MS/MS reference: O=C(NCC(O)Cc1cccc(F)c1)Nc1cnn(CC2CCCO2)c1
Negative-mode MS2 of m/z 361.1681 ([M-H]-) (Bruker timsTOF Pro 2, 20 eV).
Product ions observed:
361.1686	119
343.1573	393
251.1149	897
194.0624	999
192.0784	30
192.0751	29
176.0511	235
166.1007	29
150.0719	273
109.0454	137
108.0202	22
84.0092	549
CCS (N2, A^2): 196.1
